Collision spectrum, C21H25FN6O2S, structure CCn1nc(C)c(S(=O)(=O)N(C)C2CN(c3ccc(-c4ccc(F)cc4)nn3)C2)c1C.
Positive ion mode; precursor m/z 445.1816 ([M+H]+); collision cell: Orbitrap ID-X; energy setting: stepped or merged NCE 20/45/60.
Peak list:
445.1807[100] <C21H26FN6O2S+>
202.0774[61] <C11H9FN3+>
187.0534[28] <C7H11N2O2S+>
214.0775[28] <C12H9FN3+>
228.0932[20] <C13H11FN3+>
137.1072[18]
70.0649[13] <C4H8N+>
109.0759[7] <C6H9N2+>
57.0572[7] <C3H7N+>
133.0446[7]
173.0509[6] <C10H6FN2+>
215.0853[6]
